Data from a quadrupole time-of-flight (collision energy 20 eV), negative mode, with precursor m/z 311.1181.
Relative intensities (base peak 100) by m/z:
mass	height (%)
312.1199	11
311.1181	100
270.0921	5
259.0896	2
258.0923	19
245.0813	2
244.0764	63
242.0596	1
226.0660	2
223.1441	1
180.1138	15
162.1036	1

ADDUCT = [M-H]-
FORMULA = C13H20N4O3S
SMILES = C(CC#N)CS(=O)(=O)NC1CCCOC1c1cnn(C)c1
